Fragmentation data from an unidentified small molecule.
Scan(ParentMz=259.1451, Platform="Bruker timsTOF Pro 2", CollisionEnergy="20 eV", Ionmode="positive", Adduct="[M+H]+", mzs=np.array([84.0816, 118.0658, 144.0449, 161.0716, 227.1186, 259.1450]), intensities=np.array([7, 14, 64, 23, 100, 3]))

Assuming [M+H]+, what neutral mass results? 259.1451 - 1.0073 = 258.1378 Da.
14 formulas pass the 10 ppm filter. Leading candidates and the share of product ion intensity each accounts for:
C8H18N8S +1.2 ppm, 7%
C7H20ClFN6O +2.7 ppm, 79%
C6H20FN6O2P +3.4 ppm, 97%
C15H18N2O2 +3.9 ppm, 97%
C8H15FN8O +9.8 ppm, 49%
Coverage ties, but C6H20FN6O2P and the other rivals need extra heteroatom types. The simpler C15H18N2O2 is right (+3.9 ppm; RDBE 8).
Candidate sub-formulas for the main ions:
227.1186 C14H15N2O+, loss of methanol (CH4O)
161.0716 C9H9N2O+, loss of C6H10O
144.0449 C9H6NO+, loss of C6H13NO
118.0658 C8H8N+, loss of C7H11NO2
84.0816 C5H10N+, loss of C10H9NO2
Here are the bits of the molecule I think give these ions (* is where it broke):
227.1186 *C1CCCC1NC(=O)c1cc2ccccc2[nH]1
161.0716 *NC(=O)c1cc2ccccc2[nH]1
144.0449 *C(=O)c1cc2ccccc2[nH]1
118.0658 *c1cc2ccccc2[nH]1
What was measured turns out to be COC1CCCC1NC(=O)c1cc2ccccc2[nH]1, i.e. C15H18N2O2.
